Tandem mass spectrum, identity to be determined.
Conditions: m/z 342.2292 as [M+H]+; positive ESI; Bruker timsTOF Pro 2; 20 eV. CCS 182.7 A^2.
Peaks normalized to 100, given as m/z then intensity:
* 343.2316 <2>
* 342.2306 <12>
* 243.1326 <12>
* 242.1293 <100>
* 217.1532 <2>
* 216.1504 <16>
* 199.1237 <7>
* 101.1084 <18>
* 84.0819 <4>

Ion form [M+H]+; neutral M computed as 342.2292 - 1.0073 = 341.2219.
The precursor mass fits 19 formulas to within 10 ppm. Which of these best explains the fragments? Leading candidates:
C19H27N5O +1.1 ppm, 90%
C11H31N7O3S +3.0 ppm, 91%
C14H27F4N5 +4.9 ppm, 77%
C13H32ClN5O3 +7.5 ppm, 73%
C12H32N5O4P +8.0 ppm, 87%
Parsimony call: C19H27N5O (+1.1 ppm, RDBE 9) beats C11H31N7O3S, which covers the fragments equally but needs more heteroatom kinds.
Consistent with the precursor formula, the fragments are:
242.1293 C14H16N3O+, loss of C5H12N2
216.1504 C13H18N3+, loss of C6H10N2O
199.1237 C13H15N2+, loss of C6H13N3O
101.1084 C5H13N2+, loss of C14H15N3O
84.0819 C5H10N+, loss of C14H18N4O
Observed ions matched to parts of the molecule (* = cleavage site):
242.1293 *C(=O)NCc1nccn1CCCc1ccccc1
216.1504 *NCc1nccn1CCCc1ccccc1
199.1237 *Cc1nccn1CCCc1ccccc1
101.1084 *NCC1CCCN1
Compound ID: 1-{[1-(3-phenylpropyl)-1H-imidazol-2-yl]methyl}-3-[(pyrrolidin-2-yl)methyl]urea; molecular formula C19H27N5O; SMILES O=C(NCc1nccn1CCCc1ccccc1)NCC1CCCN1
